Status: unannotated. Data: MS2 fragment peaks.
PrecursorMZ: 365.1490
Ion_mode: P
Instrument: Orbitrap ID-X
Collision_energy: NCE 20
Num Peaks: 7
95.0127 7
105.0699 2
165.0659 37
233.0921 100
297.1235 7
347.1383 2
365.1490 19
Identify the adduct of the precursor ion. [M+H]+. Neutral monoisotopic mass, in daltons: 364.1423. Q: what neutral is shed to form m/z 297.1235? C4H4O. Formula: C21H20N2O4. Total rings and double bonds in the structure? 13. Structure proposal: c1(OC)ccc(NC(=O)CCc2ccccc2)cc1NC(=O)c1ccco1.
